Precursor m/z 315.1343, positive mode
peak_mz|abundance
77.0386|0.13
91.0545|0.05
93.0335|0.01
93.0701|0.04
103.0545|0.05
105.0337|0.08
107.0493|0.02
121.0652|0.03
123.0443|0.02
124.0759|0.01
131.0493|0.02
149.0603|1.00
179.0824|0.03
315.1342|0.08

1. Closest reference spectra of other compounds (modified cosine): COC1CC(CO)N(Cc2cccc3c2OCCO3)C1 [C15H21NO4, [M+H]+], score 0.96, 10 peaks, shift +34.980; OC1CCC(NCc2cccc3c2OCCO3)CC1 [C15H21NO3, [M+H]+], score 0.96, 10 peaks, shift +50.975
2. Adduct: [M+H]+
3. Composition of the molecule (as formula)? C17H18N2O4
4. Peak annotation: 149.0603 C9H9O2+; 105.0337 C7H5O+; 103.0545 C8H7+; 91.0545 C7H7+; 77.0386 C6H5+
5. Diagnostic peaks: 91.0545 = benzyl/tropylium; 77.0386 = phenyl
6. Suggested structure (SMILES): COc1ccc(NC(=O)NCc2cccc3c2OCCO3)cc1
7. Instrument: Bruker timsTOF Pro 2
8. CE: 20/40/60 eV combined
9. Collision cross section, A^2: 174.6
